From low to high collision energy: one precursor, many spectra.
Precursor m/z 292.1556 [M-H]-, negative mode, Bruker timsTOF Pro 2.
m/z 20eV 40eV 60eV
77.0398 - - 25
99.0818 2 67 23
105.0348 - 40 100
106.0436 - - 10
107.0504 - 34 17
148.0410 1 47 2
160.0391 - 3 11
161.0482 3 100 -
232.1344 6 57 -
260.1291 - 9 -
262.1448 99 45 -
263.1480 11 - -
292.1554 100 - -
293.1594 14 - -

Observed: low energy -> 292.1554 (C16H22NO4-) base peak; high energy -> 105.0348 (C7H5O-) base peak.
Give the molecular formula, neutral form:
C16H23NO4
Suggested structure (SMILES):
CCC(CC)(CO)CNC(=O)c1ccc2c(c1)COCO2
